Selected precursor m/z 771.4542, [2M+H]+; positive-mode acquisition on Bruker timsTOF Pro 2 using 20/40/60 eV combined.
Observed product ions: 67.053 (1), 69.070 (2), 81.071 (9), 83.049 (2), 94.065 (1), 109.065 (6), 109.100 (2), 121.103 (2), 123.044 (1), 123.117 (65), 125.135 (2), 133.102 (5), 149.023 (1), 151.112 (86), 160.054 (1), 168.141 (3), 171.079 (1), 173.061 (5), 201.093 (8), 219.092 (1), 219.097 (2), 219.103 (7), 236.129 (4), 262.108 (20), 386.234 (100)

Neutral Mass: 385.2253
Diagnostic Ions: 69.070 = prenyl cation
Formula: C23H31NO4
Rdbe: 9
Smiles: CC(C)=CC1C(C(=O)NCC2(c3ccc4c(c3)OCO4)CCOCC2)C1(C)C
